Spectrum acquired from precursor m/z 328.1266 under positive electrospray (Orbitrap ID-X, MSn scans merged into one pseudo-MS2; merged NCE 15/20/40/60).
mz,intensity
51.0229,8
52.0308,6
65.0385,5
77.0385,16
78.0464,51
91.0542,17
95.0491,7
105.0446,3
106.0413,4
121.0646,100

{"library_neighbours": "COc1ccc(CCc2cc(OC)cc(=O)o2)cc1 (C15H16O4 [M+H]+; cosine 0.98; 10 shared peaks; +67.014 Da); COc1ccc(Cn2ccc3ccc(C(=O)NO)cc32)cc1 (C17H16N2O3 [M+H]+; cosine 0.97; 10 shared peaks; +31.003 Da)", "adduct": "[M+H]+", "formula": "C15H16F3N3O2", "fragments": "121.0646 C8H9O+, 95.0491 C6H7O+, 91.0542 C7H7+, 77.0385 C6H5+, 65.0385 C5H5+", "rdbe": "8", "smiles": "c1cc(CNC(=O)Cn2nc(C(F)(F)F)cc2C)ccc1OC"}
